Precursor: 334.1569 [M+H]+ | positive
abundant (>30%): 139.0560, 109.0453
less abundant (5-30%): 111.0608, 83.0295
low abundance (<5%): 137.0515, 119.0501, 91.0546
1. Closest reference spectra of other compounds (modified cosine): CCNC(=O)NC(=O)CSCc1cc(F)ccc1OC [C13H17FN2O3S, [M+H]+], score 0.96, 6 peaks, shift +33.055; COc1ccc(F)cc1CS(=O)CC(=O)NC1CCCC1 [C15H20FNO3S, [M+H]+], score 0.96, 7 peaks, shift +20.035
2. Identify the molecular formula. C17H20FN3O3
3. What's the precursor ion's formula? C17H21FN3O3+
4. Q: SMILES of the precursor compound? COc1ccc(F)cc1CN1CCN(C(=O)c2cc(C)no2)CC1
5. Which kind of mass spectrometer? Bruker timsTOF Pro 2
6. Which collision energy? 40 eV
7. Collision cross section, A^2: 181.4
